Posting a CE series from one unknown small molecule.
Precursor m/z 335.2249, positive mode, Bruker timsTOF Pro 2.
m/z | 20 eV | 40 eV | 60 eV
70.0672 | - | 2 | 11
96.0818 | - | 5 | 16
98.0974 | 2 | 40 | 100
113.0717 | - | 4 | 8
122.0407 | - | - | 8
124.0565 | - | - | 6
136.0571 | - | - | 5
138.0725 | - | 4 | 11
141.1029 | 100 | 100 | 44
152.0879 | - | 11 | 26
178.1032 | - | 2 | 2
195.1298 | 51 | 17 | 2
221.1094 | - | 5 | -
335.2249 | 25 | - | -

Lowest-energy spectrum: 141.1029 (C7H13N2O+) on top. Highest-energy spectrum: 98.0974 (C6H12N+) on top.
How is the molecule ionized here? [M+H]+. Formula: C18H27FN4O. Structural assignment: CC1CN(c2ccccc2F)CCN1C(=O)NC1CCN(C)CC1. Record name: 4-(2-fluorophenyl)-2-methyl-N-(1-methylpiperidin-4-yl)piperazine-1-carboxamide.
